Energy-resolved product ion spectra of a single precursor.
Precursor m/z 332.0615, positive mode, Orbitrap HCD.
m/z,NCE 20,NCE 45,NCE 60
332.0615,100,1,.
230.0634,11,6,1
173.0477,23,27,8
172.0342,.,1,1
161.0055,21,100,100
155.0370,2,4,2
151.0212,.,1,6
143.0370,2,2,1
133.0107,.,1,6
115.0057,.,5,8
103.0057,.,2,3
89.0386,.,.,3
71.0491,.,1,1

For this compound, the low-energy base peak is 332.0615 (C16H15ClN3OS+) and the high-energy base peak is 161.0055 (C9H5OS+).
{"adduct": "[M+H]+", "formula": "C16H14ClN3OS", "smiles": "c1ccc2sc(C(=O)N3CC(Cn4cc(Cl)cn4)C3)cc2c1", "name": "1-{[1-(1-benzothiophene-2-carbonyl)azetidin-3-yl]methyl}-4-chloro-1H-pyrazole"}
